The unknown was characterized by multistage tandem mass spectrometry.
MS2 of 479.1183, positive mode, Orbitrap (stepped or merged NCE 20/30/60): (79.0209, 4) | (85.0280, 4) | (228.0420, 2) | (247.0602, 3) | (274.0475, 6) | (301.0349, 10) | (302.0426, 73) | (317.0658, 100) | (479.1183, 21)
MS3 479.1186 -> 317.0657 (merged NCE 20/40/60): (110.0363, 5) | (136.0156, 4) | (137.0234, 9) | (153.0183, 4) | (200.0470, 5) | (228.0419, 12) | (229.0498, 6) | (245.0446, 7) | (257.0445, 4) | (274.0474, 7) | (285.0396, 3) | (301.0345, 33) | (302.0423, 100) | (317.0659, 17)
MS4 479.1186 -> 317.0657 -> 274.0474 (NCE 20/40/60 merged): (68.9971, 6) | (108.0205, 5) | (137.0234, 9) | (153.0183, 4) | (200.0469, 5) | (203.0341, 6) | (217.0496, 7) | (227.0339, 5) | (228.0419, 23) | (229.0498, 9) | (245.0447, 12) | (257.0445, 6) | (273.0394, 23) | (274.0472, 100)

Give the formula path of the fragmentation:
C22H23O12+ -(C6H10O5)-> C16H13O7+ -(C2H3O)-> C14H10O6+
ADDUCT	[M+H]+
FORMULA	C22H22O12
CLASS	Phenylpropanoids and polyketides > Flavonoids > Flavonoid glycosides
SMILES	c1(O)cc(O)c2c(=O)c(OC)c(-c3ccc(O)c(OC4OC(CO)C(O)C(O)C4O)c3)oc2c1
